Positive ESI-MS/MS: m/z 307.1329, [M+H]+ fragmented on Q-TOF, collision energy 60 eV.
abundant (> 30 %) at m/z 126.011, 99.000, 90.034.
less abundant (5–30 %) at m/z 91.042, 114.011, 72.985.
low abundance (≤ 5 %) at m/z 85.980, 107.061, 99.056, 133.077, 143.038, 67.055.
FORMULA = C15H19ClN4O
SMILES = Cn1cc(OC2CCCC2NCc2ccncc2Cl)cn1
NAME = (1S,2R)-N-[(3-chloropyridin-4-yl)methyl]-2-[(1-methyl-1H-pyrazol-4-yl)oxy]cyclopentan-1-amine
